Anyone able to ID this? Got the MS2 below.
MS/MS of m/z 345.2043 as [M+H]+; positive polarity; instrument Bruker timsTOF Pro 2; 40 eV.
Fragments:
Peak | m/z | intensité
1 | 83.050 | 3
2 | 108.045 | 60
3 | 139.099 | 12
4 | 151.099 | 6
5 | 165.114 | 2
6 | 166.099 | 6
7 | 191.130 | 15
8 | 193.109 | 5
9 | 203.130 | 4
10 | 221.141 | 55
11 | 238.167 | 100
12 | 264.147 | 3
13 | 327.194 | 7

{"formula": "C17H24N6O2", "groups": "amide; aniline nitrogen; pyrimidine", "smiles": "N(C)(C)c1cc(NC2COCCC2NC(=O)c2c[nH]cc2C)ncn1", "name": "N-[(3S,4S)-3-{[6-(dimethylamino)pyrimidin-4-yl]amino}oxan-4-yl]-4-methyl-1H-pyrrole-3-carboxamide"}
